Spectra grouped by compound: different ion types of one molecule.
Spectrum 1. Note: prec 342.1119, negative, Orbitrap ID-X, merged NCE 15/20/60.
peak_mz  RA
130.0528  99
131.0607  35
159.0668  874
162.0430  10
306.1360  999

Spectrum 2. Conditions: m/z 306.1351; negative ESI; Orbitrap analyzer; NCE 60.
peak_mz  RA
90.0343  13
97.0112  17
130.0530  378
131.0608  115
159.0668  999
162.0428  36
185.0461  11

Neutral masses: 307.1425 from 342.1119 as [M+Cl]-, 307.1424 from 306.1351 as [M-H]-.
Q: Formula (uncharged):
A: C17H17N5O
Q: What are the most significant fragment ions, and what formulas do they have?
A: from the [M-H]- precursor, 159.0668 C8H7N4-
Q: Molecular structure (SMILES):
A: Cc1cc(C)cc(NC(=O)Cc2nc(-c3ccccn3)n[nH]2)c1
Q: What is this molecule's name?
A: N~1~-(3,5-DIMETHYLPHENYL)-2-[3-(2-PYRIDYL)-1H-1,2,4-TRIAZOL-5-YL]ACETAMIDE
